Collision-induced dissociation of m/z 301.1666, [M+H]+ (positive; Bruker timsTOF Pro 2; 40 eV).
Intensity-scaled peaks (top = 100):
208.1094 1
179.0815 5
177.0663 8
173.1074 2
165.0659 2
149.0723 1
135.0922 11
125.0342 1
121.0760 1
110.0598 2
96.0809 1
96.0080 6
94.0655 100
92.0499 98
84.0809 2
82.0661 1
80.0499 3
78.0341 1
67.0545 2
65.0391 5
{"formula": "C16H20N4O2", "smiles": "CN(Cc1cccnc1)CC1CCN(C(=O)c2ccon2)C1"}
